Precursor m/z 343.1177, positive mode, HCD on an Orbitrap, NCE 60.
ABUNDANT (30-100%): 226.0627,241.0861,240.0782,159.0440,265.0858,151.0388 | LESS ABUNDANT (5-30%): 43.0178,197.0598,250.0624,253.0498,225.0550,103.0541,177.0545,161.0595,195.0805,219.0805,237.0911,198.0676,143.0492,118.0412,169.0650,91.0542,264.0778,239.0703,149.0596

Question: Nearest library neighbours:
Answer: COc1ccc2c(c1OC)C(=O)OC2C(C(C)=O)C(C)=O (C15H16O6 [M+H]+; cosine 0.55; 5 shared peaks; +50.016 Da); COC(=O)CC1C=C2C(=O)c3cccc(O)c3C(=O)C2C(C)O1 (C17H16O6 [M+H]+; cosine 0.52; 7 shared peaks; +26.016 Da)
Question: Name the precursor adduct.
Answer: [M+H-H2O]+
Question: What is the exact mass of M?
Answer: 360.1209
Question: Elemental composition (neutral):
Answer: C19H20O7
Question: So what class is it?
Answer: Benzofurans
Question: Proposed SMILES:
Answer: COC(=O)C1C(CC(C)=O)C=CC(O)C12Oc1cc(C)cc(O)c1C2=O
